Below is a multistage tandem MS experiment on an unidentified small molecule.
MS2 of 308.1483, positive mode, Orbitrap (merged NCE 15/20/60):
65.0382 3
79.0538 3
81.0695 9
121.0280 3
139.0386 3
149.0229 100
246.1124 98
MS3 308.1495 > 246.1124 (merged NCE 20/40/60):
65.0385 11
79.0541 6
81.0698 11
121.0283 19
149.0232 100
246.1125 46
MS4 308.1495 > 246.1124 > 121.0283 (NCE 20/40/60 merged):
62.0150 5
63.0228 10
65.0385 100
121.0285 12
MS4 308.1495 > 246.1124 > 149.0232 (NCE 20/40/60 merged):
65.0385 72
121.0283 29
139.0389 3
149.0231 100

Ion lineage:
C16H22NO5+ -(C2H6O2)-> C14H16NO3+ -(C7H11NO)-> C7H5O2+
C16H22NO5+ -(C2H6O2)-> C14H16NO3+ -(C6H11N)-> C8H5O3+
Precursor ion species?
[M+H]+
Which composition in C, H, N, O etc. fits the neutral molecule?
C16H21NO5
Write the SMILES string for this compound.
O=C(NCC1(OCCO)CCCC1)c1ccc2c(c1)OCO2
